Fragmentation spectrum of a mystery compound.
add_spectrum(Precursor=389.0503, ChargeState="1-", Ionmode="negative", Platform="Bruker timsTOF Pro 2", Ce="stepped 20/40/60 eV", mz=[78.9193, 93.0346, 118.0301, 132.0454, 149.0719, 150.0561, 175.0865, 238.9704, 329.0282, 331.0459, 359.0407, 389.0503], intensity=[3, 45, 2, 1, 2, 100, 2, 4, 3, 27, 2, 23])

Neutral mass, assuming [M-H]-: 389.0503 + 1.0073 = 390.0576 Da.
Allowing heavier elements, C18H19BrN2O3 fits at -0.8 ppm (RDBE 10).
Breaking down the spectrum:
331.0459 C16H16BrN2O-, loss of C2H2O2
238.9704 C10H8BrO2-, loss of C8H10N2O
150.0561 C8H8NO2-, loss of C10H10BrNO
93.0346 C6H5O-, loss of C12H13BrN2O2
78.9193 Br-, loss of C18H18N2O3; bromide
Substructures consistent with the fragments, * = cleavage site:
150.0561 *Oc1ccc(C(=O)NC)cc1
93.0346 *Oc1ccc(*)cc1
Solution: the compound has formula C18H19BrN2O3 and SMILES CNC(=O)c1ccc(OCC(=O)NC(C)c2ccc(Br)cc2)cc1.
